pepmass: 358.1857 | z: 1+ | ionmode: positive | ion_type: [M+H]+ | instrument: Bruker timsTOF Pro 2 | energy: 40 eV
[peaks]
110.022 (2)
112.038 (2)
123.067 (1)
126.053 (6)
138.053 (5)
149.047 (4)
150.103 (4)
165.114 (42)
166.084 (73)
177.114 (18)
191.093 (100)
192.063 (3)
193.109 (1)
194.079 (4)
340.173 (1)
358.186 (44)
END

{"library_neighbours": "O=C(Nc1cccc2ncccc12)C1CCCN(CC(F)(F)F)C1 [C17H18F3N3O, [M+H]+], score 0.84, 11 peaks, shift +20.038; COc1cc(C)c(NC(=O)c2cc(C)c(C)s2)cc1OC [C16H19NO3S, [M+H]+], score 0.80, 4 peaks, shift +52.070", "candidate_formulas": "C16H22F3N5O (+2.2 ppm), C14H28FNO8 (-4.1 ppm), C13H29ClFN5OS (+5.3 ppm), C18H25F2NO4 (+9.1 ppm), C16H27F4NOS (+9.7 ppm); 45 CHNOPSFCl formulas within 10 ppm", "formula": "C16H22F3N5O", "fragments": "191.093 C9H11N4O+, 177.114 C9H13N4+, 166.084 C7H11F3N+, 165.114 C8H13N4+, 126.053 C4H7F3N+", "smiles": "O=C(Nc1cncnc1N1CCCC1)C1CCCN(CC(F)(F)F)C1"}
